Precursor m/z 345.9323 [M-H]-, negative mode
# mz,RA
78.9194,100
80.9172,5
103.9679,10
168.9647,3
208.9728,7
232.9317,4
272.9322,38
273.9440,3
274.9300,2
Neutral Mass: 346.9398
Formula: C10H10BrN3O2S2
Diagnostic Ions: 78.9194 = bromide
Smiles: Cc1nnc(NS(=O)(=O)c2ccc(Br)cc2C)s1
Name: 4-bromo-2-methyl-N-(5-methyl-1,3,4-thiadiazol-2-yl)benzene-1-sulfonamide
Instrument: Bruker timsTOF Pro 2
Collision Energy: 60 eV
Ccs: 164.7
